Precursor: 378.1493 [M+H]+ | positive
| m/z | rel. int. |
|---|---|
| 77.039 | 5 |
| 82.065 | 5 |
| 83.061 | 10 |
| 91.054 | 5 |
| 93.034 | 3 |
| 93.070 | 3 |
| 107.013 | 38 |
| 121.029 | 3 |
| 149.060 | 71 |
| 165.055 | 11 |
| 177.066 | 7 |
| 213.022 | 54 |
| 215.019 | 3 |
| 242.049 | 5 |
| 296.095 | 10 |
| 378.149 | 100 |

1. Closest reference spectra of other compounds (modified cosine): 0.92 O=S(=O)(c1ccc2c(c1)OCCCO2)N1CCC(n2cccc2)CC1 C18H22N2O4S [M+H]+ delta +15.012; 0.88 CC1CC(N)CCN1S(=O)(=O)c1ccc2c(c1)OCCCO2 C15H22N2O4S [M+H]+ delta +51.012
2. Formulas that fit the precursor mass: C18H23N3O4S (+2.9 ppm), C12H24N7O3PS (+5.6 ppm), C13H27ClF2N3O3P (-7.0 ppm), C12H28FN3O5S2 (-9.1 ppm), C11H28N3O7PS (+9.2 ppm); 98 CHNOPSFCl formulas within 10 ppm
3. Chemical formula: C18H23N3O4S
4. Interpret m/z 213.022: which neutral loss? C9H15N3
5. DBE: 9
6. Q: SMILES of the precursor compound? Cc1cncn1C1CCN(S(=O)(=O)c2ccc3c(c2)OCCCO3)CC1
7. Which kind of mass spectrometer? Bruker timsTOF Pro 2
8. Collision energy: stepped 20/40/60 eV
9. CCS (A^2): 193.3
